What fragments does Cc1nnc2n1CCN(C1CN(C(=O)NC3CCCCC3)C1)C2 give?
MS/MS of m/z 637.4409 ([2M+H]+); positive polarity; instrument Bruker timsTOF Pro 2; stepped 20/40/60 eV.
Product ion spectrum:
over 30%	319.224
5 to 30%	194.140 237.146
up to 5%	637.442 165.113 220.119
